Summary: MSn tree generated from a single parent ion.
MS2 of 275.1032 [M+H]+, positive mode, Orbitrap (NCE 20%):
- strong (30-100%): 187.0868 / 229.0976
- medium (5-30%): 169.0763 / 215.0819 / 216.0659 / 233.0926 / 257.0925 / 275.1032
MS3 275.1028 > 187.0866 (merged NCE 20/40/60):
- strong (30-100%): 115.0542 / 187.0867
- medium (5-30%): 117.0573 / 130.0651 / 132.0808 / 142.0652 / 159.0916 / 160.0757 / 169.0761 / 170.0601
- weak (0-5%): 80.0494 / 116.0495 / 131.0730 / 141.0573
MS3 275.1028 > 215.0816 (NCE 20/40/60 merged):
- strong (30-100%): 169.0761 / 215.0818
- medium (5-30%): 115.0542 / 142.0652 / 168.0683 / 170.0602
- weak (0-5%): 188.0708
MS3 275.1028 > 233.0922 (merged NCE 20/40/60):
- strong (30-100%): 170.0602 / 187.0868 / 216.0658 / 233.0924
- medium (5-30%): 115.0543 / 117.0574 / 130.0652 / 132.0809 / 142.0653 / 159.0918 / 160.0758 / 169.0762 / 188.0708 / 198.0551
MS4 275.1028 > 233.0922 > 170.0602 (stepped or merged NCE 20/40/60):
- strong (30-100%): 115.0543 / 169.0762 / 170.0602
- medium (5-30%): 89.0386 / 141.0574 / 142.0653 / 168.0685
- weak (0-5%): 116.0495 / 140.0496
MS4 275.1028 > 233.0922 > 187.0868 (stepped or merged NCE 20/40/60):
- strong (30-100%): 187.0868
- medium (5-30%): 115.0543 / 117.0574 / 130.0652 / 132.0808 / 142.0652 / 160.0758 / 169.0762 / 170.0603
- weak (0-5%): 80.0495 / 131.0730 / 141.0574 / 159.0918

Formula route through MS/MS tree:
C14H15N2O4+ -(C3H4O3)-> C11H11N2O+
C14H15N2O4+ -(C2H4O2)-> C12H11N2O2+
C14H15N2O4+ -(C2H2O)-> C12H13N2O3+ -(CH5NO2)-> C11H8NO+
C14H15N2O4+ -(C2H2O)-> C12H13N2O3+ -(CH2O2)-> C11H11N2O+
formula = C14H14N2O4
class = Organic acids and derivatives > Carboxylic acids and derivatives > Amino acids, peptides, and analogues
smiles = C(Cc1c[nH]c2ccccc(=O)c12)(NC(C)=O)C(=O)O
